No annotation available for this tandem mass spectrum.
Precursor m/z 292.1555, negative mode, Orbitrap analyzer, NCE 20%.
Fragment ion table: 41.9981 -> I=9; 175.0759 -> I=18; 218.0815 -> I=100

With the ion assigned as [M-H]-, the free molecule has mass 292.1555 + 1.0073 = 293.1628.
A 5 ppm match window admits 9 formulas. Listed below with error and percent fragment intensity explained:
C16H23NO4 +0.2 ppm, 100%
C11H24ClN5O2 +3.2 ppm, 100%
C10H24N5O3P +3.8 ppm, 100%
Tied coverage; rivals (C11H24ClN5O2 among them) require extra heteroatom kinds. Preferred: C16H23NO4, +0.2 ppm, RDBE 6.
Interpretation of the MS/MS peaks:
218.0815 C12H12NO3-, loss of C4H10O
175.0759 C11H11O2-, loss of C5H11NO2
41.9981 CNO-, loss of C15H22O3; cyanate
Explained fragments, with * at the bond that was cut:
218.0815 *C(=O)NC(Cc1cc(C)cc(C)c1)C(=O)O
175.0759 *C(Cc1cc(C)cc(C)c1)C(=O)O
Structure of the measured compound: Boc-Phe(3,5-Me)-OH, C16H23NO4, Cc1cc(C)cc(CC(NC(=O)OC(C)(C)C)C(=O)O)c1.
